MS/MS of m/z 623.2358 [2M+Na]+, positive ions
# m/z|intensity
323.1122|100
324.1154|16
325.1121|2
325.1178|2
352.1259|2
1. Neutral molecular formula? C15H16N4O3
2. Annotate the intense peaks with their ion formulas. 323.1122 C15H16N4NaO3+
3. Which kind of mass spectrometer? Bruker timsTOF Pro 2
4. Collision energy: 20 eV
5. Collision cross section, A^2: 215.5
